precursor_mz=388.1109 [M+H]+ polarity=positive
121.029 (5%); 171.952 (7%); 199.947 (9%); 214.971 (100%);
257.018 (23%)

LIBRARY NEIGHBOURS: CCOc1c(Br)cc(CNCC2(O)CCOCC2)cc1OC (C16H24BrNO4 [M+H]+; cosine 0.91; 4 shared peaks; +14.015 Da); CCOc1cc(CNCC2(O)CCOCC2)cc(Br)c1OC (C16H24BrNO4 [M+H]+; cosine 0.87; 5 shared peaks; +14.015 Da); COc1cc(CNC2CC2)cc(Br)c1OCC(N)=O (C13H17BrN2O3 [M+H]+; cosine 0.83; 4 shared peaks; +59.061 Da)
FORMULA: C17H26BrNO4
SMILES: c1(OCCC)c(Br)cc(CNCC2(O)CCOCC2)cc1OC
INSTRUMENT: Bruker timsTOF Pro 2
COLLISION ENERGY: 20/40/60 eV combined
CCS: 191.6
